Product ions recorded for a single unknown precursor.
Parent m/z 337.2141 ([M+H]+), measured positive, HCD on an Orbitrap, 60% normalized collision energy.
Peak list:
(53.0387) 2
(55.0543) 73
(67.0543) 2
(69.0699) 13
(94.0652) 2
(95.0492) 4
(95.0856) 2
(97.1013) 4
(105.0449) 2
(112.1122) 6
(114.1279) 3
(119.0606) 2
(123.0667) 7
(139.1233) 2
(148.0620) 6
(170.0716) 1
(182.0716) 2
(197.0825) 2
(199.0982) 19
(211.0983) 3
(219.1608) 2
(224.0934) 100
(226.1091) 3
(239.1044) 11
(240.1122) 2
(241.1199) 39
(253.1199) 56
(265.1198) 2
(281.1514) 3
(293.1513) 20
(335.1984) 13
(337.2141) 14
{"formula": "C19H24N6", "smiles": "CC1CC(C)CN(c2nc(Nc3ccccc3)c3cnn(C)c3n2)C1"}
